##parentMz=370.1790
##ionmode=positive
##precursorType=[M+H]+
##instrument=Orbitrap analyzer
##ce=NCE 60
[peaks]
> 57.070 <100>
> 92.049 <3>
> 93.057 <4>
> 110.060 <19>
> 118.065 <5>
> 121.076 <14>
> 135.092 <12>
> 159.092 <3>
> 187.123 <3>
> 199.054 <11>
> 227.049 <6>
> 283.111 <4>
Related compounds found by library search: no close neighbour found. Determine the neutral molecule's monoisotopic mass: 369.1722. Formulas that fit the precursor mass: C15H29FNO6P (+0.2 ppm), C17H27N3O4S (-1.4 ppm), C17H33ClFNS2 (-2.6 ppm), C16H30F2NO2PS (+3.9 ppm), C17H25ClFN5O (-3.9 ppm); 32 CHNOPSFCl formulas within 5 ppm. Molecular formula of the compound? C17H27N3O4S. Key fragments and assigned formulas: 199.054 C8H11N2O2S+, 135.092 C8H11N2+, 121.076 C7H9N2+, 110.060 C6H8NO+, 57.070 C4H9+. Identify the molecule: 2,2-dimethyl-N-[2-(4-morpholinylsulfonyl)ethyl]-N-(2-pyridinylmethyl)propanamide. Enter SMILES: CC(C)(C)C(=O)N(CCS(=O)(=O)N1CCOCC1)Cc1ccccn1.
